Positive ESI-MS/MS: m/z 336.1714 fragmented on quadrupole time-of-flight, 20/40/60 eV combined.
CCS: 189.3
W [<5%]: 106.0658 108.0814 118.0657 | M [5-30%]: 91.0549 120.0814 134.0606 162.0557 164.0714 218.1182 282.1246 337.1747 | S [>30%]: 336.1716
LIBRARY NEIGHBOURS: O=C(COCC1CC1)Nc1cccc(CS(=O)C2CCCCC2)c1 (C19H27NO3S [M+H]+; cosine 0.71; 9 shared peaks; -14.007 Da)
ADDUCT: [M+H]+
CANDIDATE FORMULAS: C13H21N9S (+0.2 ppm), C20H21N3O2 (+2.2 ppm), C19H26ClNO2 (-3.2 ppm), C12H26ClN7S (-5.3 ppm); 37 CHNOPSFCl formulas within 10 ppm
FORMULA: C20H21N3O2
PRECURSOR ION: C20H22N3O2+
FRAGMENTS: 218.1182 C13H16NO2+, 164.0714 C9H10NO2+, 162.0557 C9H8NO2+
DIAGNOSTIC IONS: 91.0549 = benzyl/tropylium
SMILES: n1cn(Cc2cccc(NC(=O)COCC3CC3)c2)c2ccccc12
